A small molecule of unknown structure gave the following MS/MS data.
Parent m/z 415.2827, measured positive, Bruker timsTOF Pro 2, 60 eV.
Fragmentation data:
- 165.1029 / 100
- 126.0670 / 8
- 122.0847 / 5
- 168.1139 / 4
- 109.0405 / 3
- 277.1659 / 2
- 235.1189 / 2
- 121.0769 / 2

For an [M+H]+ ion, the uncharged species has mass 415.2827 - 1.0073 = 414.2754 Da.
There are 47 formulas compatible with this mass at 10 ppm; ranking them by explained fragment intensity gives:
C22H34N6O2 +2.7 ppm, 100%
C21H38N2O6 +5.9 ppm, 100%
C17H37F3N6S +0.4 ppm, 98%
C13H36FN10O2P +2.4 ppm, 98%
C15H39FN8S2 +7.5 ppm, 98%
Product-ion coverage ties C22H34N6O2 with C21H38N2O6; formula assigned as C22H34N6O2 (+2.7 ppm, RDBE 9).
Top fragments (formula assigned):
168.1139 C8H14N3O+, loss of C14H21N3O
165.1029 C9H13N2O+, loss of C13H22N4O
126.0670 C5H8N3O+, loss of C17H27N3O
122.0847 C7H10N2+, loss of C15H25N4O2
109.0405 C5H5N2O+, loss of C17H30N4O
Match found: C22H34N6O2 / CC(C)N(C)c1cnn(C2CCCN(C(=O)c3cc(C(C)(C)C)nn3C)C2)c(=O)c1
